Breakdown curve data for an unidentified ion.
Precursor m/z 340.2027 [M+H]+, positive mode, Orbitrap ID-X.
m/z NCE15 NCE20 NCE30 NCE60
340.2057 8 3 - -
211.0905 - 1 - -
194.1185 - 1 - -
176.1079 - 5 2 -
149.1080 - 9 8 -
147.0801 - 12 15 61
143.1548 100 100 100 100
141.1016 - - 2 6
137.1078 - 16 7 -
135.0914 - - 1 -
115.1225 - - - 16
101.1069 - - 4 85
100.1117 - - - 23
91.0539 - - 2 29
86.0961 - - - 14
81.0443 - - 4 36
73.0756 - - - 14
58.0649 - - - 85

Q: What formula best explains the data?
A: C17H26FN3O3
Q: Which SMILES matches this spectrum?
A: COc1cc(F)c(NC(=O)N2CCCN(C(C)C)CC2)cc1OC
